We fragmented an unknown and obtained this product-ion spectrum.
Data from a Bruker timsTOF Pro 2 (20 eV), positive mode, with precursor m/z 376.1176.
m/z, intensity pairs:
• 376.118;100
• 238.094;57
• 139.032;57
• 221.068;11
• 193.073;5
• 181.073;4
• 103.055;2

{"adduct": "[M+H]+", "formula": "C17H18ClN5O3", "groups": "amide, benzene ring, imidazole, pyrimidine, aryl chloride", "smiles": "CC(NC(=O)Cn1cnc2c1c(=O)n(C)c(=O)n2C)c1ccccc1Cl"}
